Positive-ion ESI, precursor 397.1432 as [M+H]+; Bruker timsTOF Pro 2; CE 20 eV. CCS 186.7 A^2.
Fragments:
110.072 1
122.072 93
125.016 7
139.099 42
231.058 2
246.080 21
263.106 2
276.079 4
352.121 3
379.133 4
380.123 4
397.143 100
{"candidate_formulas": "C12H23ClFN8O2P (+1.3 ppm), C21H21ClN4O2 (+1.6 ppm), C14H26ClFN6S2 (+6.6 ppm), C15H25ClF4O5 (+8.2 ppm); 161 CHNOPSFCl formulas within 10 ppm", "formula": "C21H21ClN4O2", "fragments": "379.133 C21H20ClN4O+, 276.079 C15H15ClNO2+, 139.099 C6H11N4+, 125.016 C7H6Cl+, 122.072 C6H8N3+", "groups": "amide, benzene ring, aryl chloride", "smiles": "c1(Cl)ccc(COc2cccc(CC(=O)NC3(c4nnc[nH]4)CCC3)c2)cc1"}
